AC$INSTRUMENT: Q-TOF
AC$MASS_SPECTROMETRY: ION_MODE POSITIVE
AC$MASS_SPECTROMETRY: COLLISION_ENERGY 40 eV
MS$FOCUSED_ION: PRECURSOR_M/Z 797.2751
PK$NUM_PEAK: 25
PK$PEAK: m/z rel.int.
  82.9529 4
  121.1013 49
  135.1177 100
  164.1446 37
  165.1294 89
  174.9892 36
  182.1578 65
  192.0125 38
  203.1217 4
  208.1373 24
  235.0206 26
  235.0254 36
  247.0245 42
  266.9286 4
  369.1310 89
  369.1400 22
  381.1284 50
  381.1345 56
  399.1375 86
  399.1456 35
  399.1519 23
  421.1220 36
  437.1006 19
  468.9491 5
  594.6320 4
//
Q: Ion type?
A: [2M+H]+
Q: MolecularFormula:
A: C18H26N2O4S2
Q: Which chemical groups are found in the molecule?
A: sulfone, urea, thiophene
Q: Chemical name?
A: N-[(5-methanesulfonylthiophen-2-yl)methyl]-1-(oxan-4-yl)-2-azaspiro[3.3]heptane-2-carboxamide
Q: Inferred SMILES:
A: CS(=O)(=O)c1ccc(CNC(=O)N2CC3(CCC3)C2C2CCOCC2)s1
